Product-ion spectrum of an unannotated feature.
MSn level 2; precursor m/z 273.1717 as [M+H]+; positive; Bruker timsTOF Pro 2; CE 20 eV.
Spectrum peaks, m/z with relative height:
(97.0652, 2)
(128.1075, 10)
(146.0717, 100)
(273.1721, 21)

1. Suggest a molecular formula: C15H20N4O
2. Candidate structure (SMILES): CC1OCC(NCc2nncn2-c2ccccc2)C1C
3. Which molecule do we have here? 4,5-dimethyl-N-[(4-phenyl-4H-1,2,4-triazol-3-yl)methyl]oxolan-3-amine
